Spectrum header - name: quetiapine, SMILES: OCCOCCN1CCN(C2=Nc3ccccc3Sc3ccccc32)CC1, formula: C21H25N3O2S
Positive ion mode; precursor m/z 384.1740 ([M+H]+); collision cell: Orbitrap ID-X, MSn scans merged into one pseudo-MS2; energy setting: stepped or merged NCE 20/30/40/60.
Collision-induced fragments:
Tall: [196.076	221.107 [C15H13N2+]	253.079 [C15H13N2S+]]
Medium: [45.033 [C2H5O+]	150.046	158.117 [C8H16NO2+]	169.065	177.057 [C13H7N+]	178.065 [C13H8N+]	210.037 [C13H8NS+]	219.092 [C15H11N2+]	247.123 [C17H15N2+]	279.095 [C17H15N2S+]	384.173 [C21H26N3O2S+]]
Short: [139.054	151.054	194.096	205.076 [C14H9N2+]	209.029 [C13H7NS+]	218.084 [C15H10N2+]]
